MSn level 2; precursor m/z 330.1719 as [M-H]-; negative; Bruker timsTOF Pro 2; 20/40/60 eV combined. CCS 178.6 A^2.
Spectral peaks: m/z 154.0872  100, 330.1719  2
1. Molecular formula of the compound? C19H25NO4
2. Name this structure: rac-2-({[(3aR,6aS)-hexahydro-2H-cyclopenta[b]furan-3a-yl]formamido}methyl)-2-phenylbutanoic acid
3. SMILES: CCC(CNC(=O)C12CCCC1OCC2)(C(=O)O)c1ccccc1
